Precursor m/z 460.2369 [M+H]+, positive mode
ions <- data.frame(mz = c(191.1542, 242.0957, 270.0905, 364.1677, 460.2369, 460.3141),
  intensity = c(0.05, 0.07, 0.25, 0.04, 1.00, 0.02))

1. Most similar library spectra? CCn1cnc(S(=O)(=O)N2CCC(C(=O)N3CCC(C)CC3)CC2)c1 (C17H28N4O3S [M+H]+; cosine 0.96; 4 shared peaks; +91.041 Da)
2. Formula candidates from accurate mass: C23H33N5O3S (-1.7 ppm), C15H35ClFN9O2S (-2.3 ppm), C24H39Cl2NO3 (-2.3 ppm), C16H39ClN7O2PS (-3.5 ppm); 64 CHNOPSFCl formulas within 5 ppm
3. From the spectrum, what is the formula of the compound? C23H33N5O3S
4. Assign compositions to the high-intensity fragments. 364.1677 C18H26N3O3S+, 270.0905 C11H16N3O3S+, 242.0957 C10H16N3O2S+, 191.1542 C12H19N2+
5. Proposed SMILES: CCn1cnc(S(=O)(=O)N2CCC(C(=O)N3CCN(c4cc(C)ccc4C)CC3)CC2)c1
6. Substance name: 1-(2,5-DIMETHYLPHENYL)-4-{1-[(1-ETHYL-1H-IMIDAZOL-4-YL)SULFONYL]PIPERIDINE-4-CARBONYL}PIPERAZINE
7. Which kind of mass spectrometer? Orbitrap ID-X
8. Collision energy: NCE 20%
